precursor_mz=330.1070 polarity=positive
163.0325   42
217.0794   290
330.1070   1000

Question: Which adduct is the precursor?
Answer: [M+H]+
Question: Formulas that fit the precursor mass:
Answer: C17H16FN3OS (-0.3 ppm), C19H20ClNS (-2.4 ppm), C9H20N3O8P (+2.8 ppm), C14H14F3N3O3 (+3.0 ppm); 31 CHNOPSFCl formulas within 5 ppm
Question: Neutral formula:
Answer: C17H16FN3OS
Question: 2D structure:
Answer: Fc1ccc(OCC2CCN(c3nc4ccccc4s3)C2)nc1
Question: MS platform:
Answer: Orbitrap ID-X
Question: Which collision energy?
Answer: NCE 20%
